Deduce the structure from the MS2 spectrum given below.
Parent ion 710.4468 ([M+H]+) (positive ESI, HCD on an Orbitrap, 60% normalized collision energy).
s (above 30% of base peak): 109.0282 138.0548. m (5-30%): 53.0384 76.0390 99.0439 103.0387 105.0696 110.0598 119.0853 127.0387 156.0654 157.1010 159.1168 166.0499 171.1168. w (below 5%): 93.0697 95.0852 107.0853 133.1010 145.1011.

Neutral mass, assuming [M+H]+: 710.4468 - 1.0073 = 709.4395 Da.
198 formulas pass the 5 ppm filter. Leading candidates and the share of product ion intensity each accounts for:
C38H62F2N3O5P 0.0 ppm, 100%
C39H62ClF2N3O4 -0.2 ppm, 100%
C37H58F3N5O5 +0.7 ppm, 100%
C38H63NO11 -0.8 ppm, 100%
C34H59F4N5O6 -0.9 ppm, 100%
Fragment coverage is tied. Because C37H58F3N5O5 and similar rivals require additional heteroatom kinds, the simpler C38H63NO11 is chosen (-0.8 ppm; RDBE 8).
Candidate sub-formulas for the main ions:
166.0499 C8H8NO3+, loss of C30H56O8
156.0654 C7H10NO3+, loss of C31H54O8
138.0548 C7H8NO2+, loss of C31H56O9
109.0282 C6H5O2+, loss of C32H59NO9
76.0390 C2H6NO2+, loss of C36H58O9
Fragmentation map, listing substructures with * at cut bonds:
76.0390 *NCC(=O)O
The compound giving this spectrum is Fasciculic acid C, C38H63NO11, SMILES CC(O)(CC(=O)NCC(=O)O)CC(=O)OC1C(O)CC2(C)C3=C(CCC2C1(C)C)C1(C)CCC(C(CO)CCC(O)C(C)(C)O)C1(C)C(O)C3.
Metabolite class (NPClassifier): Terpenoids > Triterpenoids
